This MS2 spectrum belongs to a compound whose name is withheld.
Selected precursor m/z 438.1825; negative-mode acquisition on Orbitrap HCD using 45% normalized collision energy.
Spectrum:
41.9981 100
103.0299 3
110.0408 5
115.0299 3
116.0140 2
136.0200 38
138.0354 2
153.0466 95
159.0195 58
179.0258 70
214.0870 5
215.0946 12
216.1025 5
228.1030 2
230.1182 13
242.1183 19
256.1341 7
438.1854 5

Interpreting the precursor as [M-H]- gives M = 438.1825 + 1.0073, i.e. 439.1898 Da.
Taking C24H26FN3O4 from the 76 candidates at 5 ppm (-2.2 ppm error, RDBE 13).
Peak-by-peak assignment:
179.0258 C8H4FN2O2-, loss of C16H21NO2
159.0195 C8H3N2O2-, loss of C16H22FNO2
153.0466 C7H6FN2O-, loss of C17H19NO3
136.0200 C7H3FNO-, loss of C17H22N2O3
41.9981 CNO-, loss of C23H25FN2O3; cyanate
Substructure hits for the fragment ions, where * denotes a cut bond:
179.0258 *C(=O)Nc1ccc(F)c(C(N)=O)c1
159.0195 *C(=O)Nc1ccc(*)c(C(N)=O)c1
153.0466 *Nc1ccc(F)c(C(N)=O)c1
136.0200 *c1ccc(F)c(C(N)=O)c1
Formula C24H26FN3O4 - structure CC1c2cc3c(cc2C2(CCCC2)CN1C(=O)Nc1ccc(F)c(C(N)=O)c1)OCCO3.
